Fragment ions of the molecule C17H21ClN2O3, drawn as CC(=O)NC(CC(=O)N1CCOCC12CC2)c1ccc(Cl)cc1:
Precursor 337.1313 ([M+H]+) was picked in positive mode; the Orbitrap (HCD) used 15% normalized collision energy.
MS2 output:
337.1316 : 17 "C17H22ClN2O3+"
278.0948 : 5 "C15H17ClNO2+"
224.0475 : 98 "C11H11ClNO2+"
182.0368 : 38 "C9H9ClNO+"
165.0103 : 16 "C9H6ClO+"
140.0706 : 21 "C7H10NO2+"
140.0264 : 4 "C7H7ClN+"
114.0913 : 100 "C6H12NO+"
